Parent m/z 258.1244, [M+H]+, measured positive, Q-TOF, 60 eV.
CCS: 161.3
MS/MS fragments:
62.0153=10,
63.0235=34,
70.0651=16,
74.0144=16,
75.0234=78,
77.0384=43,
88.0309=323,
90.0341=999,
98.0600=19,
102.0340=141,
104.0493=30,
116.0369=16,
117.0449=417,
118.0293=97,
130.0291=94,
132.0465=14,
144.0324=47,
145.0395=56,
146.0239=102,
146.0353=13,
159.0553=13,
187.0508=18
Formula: C14H15N3O2
Smiles: Cc1nc(-c2cccc(C(=O)N3CCCC3)c2)no1
